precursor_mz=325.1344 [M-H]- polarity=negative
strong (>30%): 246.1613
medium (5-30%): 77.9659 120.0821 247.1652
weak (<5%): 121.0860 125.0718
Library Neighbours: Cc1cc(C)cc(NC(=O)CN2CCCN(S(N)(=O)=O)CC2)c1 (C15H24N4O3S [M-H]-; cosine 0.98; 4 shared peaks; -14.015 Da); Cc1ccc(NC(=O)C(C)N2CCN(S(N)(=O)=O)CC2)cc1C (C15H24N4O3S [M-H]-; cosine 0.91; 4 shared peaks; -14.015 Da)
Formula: C14H22N4O3S
Groups: amide, tertiary amine, sulfonamide, benzene ring, piperazine
Smiles: Cc1cc(C)cc(NC(=O)CN2CCN(S(N)(=O)=O)CC2)c1
Instrument: Bruker timsTOF Pro 2
Collision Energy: 40 eV
Ccs: 187.2
